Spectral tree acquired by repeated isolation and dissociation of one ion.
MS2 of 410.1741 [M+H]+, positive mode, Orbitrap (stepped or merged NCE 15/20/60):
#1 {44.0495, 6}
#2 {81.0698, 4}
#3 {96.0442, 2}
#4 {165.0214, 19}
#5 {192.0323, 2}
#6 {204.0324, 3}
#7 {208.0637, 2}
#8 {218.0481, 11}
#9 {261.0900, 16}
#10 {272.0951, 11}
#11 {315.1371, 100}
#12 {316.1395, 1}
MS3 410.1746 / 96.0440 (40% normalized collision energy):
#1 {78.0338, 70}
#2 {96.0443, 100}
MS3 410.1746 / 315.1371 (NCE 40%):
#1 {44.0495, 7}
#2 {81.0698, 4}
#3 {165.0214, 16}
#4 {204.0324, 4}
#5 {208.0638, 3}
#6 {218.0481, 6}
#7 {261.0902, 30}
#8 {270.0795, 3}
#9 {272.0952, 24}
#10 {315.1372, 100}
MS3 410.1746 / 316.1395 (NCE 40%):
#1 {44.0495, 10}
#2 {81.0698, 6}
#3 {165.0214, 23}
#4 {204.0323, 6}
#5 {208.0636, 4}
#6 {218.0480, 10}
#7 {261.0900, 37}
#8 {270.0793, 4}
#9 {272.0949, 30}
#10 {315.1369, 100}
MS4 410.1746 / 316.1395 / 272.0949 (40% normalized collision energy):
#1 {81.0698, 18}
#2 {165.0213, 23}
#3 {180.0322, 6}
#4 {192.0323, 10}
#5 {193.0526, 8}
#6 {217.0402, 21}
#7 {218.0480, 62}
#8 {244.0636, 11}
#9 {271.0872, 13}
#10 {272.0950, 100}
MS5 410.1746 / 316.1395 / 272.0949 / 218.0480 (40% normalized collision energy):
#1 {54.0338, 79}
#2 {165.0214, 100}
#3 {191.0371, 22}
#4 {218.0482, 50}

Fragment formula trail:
C22H25ClN5O+, minus C17H19ClN4 gives C5H6NO+
C22H25ClN5O+, minus C5H5NO gives C17H20ClN4+
Q: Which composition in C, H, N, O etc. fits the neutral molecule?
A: C22H24ClN5O
Q: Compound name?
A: Balovaptan
Q: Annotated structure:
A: CN1Cc2cc(Cl)ccc2-n2c(nnc2C2CCC(Oc3ccccn3)CC2)C1
